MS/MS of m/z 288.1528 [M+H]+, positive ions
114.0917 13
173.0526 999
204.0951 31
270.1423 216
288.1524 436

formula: C13H19F2N3O2
neutral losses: H2O (water) to 270.1423
groups: amide, alcohol, pyrazole
smiles: Cc1nn(CC(F)F)cc1C(=O)N(C)C1CCCC1O
instrument: Bruker timsTOF Pro 2
collision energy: 20 eV
ccs: 165.0
